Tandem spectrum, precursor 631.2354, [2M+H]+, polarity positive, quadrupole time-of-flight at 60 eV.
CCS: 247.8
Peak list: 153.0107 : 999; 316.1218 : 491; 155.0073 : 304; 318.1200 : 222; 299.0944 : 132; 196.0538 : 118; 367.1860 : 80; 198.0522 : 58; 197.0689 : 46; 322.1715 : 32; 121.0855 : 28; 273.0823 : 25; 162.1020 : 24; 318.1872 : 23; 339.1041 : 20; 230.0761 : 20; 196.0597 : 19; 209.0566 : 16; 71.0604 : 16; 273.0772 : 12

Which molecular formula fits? C17H18ClN3O. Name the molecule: 1-(4-chloro-3-methylbenzoyl)-3-(pyridin-3-yl)piperazine. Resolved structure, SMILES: C1C(c2cccnc2)NCCN1C(=O)c1ccc(Cl)c(C)c1.
